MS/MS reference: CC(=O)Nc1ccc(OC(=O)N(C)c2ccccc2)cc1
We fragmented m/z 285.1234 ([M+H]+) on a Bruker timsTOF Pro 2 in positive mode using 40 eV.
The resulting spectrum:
Large [>30%]: 106.0656 / 132.0562 / 134.0606 | Medium [5-30%]: 77.0389 / 79.0545 | Small [<5%]: 93.0337 / 119.0368 / 160.0507
CCS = 173.5
